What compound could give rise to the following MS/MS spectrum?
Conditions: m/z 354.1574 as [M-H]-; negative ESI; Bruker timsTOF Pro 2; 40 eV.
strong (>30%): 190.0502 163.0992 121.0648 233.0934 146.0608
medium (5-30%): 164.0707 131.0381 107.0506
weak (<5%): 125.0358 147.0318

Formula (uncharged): C18H21N5O3. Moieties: amide; methoxy; benzene ring. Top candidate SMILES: C1CC1c1nnc2n1CCN(C(=O)CNC(=O)c1cccc(OC)c1)C2.
